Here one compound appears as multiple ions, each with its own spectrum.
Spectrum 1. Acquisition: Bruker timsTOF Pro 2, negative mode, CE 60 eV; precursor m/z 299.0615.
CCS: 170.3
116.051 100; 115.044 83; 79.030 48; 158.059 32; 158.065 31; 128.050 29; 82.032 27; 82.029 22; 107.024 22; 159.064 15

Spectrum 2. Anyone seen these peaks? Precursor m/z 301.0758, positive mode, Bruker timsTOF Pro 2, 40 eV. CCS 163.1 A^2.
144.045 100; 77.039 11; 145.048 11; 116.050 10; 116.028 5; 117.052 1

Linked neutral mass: 300.0688 from 299.0615 as [M-H]-; 300.0685 from 301.0758 as [M+H]+
Give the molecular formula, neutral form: C14H12N4O2S. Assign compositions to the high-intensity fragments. from the [M-H]- precursor, 158.059 C10H8NO-, 116.051 C8H6N-, 115.044 C8H5N-, 82.029 C4H4NO-, 79.030 C4H3N2-. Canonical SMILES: Cc1nnc(NC(=O)c2c(-c3ccccc3)noc2C)s1.
